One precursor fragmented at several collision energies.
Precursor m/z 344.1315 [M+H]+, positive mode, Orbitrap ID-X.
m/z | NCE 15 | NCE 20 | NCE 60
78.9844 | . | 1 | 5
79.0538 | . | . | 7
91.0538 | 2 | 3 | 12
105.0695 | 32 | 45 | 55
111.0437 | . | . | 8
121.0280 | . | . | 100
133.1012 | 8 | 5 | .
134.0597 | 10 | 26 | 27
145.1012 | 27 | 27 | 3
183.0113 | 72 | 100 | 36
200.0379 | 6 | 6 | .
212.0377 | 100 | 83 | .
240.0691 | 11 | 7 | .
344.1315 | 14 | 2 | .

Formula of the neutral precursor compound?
C19H21NO3S
Write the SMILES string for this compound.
N1(C(=O)c2ccc(S(C)(=O)=O)cc2)CC(C)(C)C1c1ccccc1
